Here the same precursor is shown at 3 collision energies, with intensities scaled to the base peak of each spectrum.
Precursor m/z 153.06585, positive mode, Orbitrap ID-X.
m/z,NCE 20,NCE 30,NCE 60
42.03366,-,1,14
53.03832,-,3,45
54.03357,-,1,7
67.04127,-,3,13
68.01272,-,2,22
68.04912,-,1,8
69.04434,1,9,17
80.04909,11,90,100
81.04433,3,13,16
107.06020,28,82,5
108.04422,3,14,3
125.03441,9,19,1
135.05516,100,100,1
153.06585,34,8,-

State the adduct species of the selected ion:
[M+H]+
Which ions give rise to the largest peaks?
135.05516 C7H7N2O+; 125.03441 C5H5N2O2+; 107.06020 C6H7N2+; 81.04433 C4H5N2+; 69.04434 C3H5N2+
Give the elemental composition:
C7H8N2O2
Canonical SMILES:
O=C(O)c1cn[nH]c1C1CC1
